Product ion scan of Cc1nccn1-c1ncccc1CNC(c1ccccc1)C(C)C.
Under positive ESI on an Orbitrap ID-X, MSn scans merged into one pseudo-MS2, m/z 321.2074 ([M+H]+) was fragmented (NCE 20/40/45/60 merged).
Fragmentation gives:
+++ (above 30% of base peak): 65.039,91.054,131.060,158.071,172.087,189.113,321.207
++ (5-30%): 104.049
